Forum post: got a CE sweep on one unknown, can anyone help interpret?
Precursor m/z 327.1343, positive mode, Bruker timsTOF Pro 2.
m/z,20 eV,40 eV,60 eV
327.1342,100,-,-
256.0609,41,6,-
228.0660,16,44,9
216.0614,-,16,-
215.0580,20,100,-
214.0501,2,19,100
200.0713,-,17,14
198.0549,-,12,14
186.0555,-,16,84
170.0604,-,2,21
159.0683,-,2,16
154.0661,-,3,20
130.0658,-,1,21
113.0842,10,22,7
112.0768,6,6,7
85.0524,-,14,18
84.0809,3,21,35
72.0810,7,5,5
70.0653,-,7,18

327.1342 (C18H19N2O4+) rules the low-energy spectrum, and 214.0501 (C12H8NO3+) rules the high-energy one.
Identify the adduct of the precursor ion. [M+H-CH3OH]+. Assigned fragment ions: 256.0609 C14H10NO4+, 228.0660 C13H10NO3+, 214.0501 C12H8NO3+, 200.0713 C12H10NO2+, 198.0549 C12H8NO2+, 186.0555 C11H8NO2+, 170.0604 C11H8NO+, 159.0683 C10H9NO+. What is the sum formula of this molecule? C19H22N2O5. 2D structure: COCc1ccc(C(=O)Nc2cccc(OCC(=O)N3CCCC3)c2)o1.
